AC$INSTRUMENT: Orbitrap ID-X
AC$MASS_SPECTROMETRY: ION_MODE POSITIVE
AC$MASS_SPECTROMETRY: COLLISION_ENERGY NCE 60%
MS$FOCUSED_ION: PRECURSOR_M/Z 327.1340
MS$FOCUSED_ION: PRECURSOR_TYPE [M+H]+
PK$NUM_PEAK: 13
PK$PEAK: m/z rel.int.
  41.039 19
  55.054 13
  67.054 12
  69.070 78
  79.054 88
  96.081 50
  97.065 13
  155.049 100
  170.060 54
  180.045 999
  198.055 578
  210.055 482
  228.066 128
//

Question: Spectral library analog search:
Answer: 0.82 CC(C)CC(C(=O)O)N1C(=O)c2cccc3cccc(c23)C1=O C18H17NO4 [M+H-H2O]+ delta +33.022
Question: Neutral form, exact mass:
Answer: 326.1267
Question: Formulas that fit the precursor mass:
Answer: C18H18N2O4 (+0.2 ppm), C11H18N8O2S (-1.9 ppm), C11H15FN8O3 (+4.9 ppm); 28 CHNOPSFCl formulas within 5 ppm
Question: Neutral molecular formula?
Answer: C18H18N2O4
Question: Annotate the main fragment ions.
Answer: 210.055 C13H8NO2+, 198.055 C12H8NO2+, 180.045 C12H6NO+
Question: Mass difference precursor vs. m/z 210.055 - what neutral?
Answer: C5H11NO2
Question: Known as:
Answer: scriptaid
Question: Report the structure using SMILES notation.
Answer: c12cccc3cccc(c13)C(=O)N(CCCCCC(=O)NO)C2=O
